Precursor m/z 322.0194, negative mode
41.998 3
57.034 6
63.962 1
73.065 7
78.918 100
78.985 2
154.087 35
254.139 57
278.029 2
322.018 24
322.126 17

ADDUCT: [M-H]-
NEUTRAL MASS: 323.0269
FORMULA: C13H14BrN3O2
RDBE: 8
SMILES: O=C(O)c1cc(Br)cc(NCCCn2ccnc2)c1
INSTRUMENT: Orbitrap ID-X
COLLISION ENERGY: merged NCE 20/30/60
